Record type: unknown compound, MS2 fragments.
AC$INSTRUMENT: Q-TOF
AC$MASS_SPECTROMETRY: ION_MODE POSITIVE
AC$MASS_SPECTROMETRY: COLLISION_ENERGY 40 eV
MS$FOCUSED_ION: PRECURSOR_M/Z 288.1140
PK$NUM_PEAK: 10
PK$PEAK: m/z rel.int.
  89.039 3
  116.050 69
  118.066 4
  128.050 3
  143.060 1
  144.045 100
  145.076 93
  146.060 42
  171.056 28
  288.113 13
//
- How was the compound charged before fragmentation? [M+H]+
- Anyone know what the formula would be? C18H13N3O
- Best-matching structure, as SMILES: O=C(Nc1ccc2ncccc2c1)c1cccc2[nH]ccc12
